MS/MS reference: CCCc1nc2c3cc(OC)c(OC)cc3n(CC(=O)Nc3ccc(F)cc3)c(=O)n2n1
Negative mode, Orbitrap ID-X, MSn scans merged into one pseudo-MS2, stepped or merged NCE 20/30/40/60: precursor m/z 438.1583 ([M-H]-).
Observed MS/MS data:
medium (5-30%) | 118.0169, 215.0927 [C11H11N4O-], 327.1079 [C16H15N4O4-], 187.0868
strong (above 30% of base peak) | 257.1030 [C13H13N4O2-], 258.1108 [C13H14N4O2-], 242.0797 [C12H10N4O2-], 301.1285 [C15H17N4O3-], 273.1339 [C14H17N4O2-], 243.0873 [C12H11N4O2-], 214.0850, 171.0305
